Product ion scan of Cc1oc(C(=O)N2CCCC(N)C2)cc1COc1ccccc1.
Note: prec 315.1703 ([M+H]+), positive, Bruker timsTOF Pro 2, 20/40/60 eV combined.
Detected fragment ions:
strong (>30%): 215.071 [C13H11O3+]
medium (5-30%): 82.065 [C5H8N+] 91.055 [C7H7+] 99.092 [C5H11N2+] 107.049 [C7H7O+] 115.054 116.062 121.029 [C7H5O2+] 127.087 [C6H11N2O+] 144.057 [C10H8O+] 298.144 [C18H20NO3+] 315.171 [C18H23N2O3+]
weak (<5%): 77.039 [C6H5+] 84.081 [C5H10N+] 131.050 141.070 [C11H9+]
CCS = 182.9
